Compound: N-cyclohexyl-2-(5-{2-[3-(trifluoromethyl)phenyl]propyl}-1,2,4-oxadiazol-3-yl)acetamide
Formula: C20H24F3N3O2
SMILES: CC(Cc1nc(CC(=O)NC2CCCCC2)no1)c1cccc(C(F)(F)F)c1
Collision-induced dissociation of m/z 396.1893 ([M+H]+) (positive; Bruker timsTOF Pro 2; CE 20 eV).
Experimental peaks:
large [>30%]: 254.0928 [C14H12N3O2+]	294.1052 [C14H14F2N3O2+]	396.1899 [C20H25F3N3O2+]
medium [5-30%]: 274.0991 [C14H13FN3O2+]	314.1116 [C14H15F3N3O2+]	336.1710 [C20H22N3O2+]	376.1837 [C20H24F2N3O2+]
small [<5%]: 297.0862 [C14H12F3N2O2+]	356.1777 [C20H23FN3O2+]
CCS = 188.8
